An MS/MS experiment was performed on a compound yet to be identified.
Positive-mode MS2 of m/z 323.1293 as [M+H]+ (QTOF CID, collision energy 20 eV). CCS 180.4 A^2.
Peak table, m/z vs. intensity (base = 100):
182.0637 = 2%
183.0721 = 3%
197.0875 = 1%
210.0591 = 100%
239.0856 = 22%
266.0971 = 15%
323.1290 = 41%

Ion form [M+H]+; neutral M computed as 323.1293 - 1.0073 = 322.1220.
10 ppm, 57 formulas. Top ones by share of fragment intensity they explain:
C11H12F2N10 +1.8 ppm, 100%
C13H18N6O2S +2.6 ppm, 100%
C8H19ClN10S +5.2 ppm, 100%
The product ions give C13H18N6O2S and C11H12F2N10 the same support; formula: C13H18N6O2S (+2.6 ppm, RDBE 8).
Top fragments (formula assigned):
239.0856 C11H15N2O2S+, loss of C2H4N4
210.0591 C10H12NO2S+, loss of C3H7N5
The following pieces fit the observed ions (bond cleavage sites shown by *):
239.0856 *CNC(=O)c1sc(C2CCCOC2)nc1C
210.0591 *C(=O)c1sc(C2CCCOC2)nc1C
Final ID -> Cc1nc(C2CCCOC2)sc1C(=O)NCc1nnnn1C | C13H18N6O2S
